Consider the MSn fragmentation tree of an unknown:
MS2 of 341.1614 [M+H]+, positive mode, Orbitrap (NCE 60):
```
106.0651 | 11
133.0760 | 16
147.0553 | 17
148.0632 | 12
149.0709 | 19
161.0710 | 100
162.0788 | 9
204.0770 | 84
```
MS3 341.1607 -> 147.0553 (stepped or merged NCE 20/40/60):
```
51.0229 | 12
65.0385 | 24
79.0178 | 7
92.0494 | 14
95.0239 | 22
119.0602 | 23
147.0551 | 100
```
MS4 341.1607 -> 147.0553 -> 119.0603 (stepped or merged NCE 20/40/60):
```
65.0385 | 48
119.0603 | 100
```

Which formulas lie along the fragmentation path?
C18H21N4O3+ -(C10H14N2O2)-> C8H7N2O+ -(CO)-> C7H7N2+
FORMULA	C18H20N4O3
SMILES	CCOc1ccccc1NC(=O)NCc1ccc(-c2ccnn2C)o1
